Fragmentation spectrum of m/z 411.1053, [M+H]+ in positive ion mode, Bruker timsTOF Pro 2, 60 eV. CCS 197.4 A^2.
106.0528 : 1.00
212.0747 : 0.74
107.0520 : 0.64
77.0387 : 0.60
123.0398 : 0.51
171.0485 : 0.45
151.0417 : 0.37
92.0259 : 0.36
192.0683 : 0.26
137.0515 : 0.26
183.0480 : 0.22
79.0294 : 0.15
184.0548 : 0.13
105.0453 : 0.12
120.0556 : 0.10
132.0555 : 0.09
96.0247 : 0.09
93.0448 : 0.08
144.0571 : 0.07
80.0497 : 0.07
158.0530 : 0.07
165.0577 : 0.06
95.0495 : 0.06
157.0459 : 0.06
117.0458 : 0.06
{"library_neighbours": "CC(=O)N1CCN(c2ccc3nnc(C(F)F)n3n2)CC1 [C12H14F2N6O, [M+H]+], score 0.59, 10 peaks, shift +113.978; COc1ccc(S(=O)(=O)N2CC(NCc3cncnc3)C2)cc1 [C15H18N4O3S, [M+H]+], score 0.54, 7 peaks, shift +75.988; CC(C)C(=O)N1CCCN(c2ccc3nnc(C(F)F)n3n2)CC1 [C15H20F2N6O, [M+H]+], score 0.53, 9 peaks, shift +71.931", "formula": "C16H16F2N6O3S", "fragments": "192.0683 C8H7FN5+; 183.0480 C7H5F2N4+; 151.0417 C6H4FN4+; 95.0495 C6H7O+; 77.0387 C6H5+", "rdbe": "11", "smiles": "COc1ccc(S(=O)(=O)N2CC(Nc3ccc4nnc(C(F)F)n4n3)C2)cc1"}
